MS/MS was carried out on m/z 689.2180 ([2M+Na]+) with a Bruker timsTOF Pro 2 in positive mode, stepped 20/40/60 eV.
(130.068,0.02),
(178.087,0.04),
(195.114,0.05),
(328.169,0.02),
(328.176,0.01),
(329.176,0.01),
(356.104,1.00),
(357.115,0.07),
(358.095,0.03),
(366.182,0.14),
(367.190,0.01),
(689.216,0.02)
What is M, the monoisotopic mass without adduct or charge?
333.1147
Molecular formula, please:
C16H19N3O3S
Double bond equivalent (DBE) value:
9
What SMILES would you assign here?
Cc1noc(C2CC(O)CN2C(=O)c2csc3c2CCCC3)n1
